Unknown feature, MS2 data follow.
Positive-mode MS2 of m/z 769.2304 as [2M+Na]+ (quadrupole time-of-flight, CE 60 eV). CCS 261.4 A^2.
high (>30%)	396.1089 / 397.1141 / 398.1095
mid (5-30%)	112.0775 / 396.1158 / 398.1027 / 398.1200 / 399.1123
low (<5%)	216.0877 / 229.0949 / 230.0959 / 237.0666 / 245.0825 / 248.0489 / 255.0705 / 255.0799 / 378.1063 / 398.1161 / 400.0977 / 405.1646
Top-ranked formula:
C19H20ClN3O3
functional_groups:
amide; alcohol; urea; benzene ring; aryl chloride
Tentative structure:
O=C(CNC(=O)NCc1ccc(Cl)cc1)NC1c2ccccc2CC1O
